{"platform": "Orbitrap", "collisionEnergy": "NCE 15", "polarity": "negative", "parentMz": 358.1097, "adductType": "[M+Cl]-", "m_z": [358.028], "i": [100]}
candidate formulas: C16H22ClN3O2 (+0.8 ppm), C12H23FN3O4P (-2.2 ppm), C12H20F3N5S (+3.6 ppm); 18 CHNOPSFCl formulas within 5 ppm
formula: C16H22ClN3O2
precursor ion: C16H22Cl2N3O2-
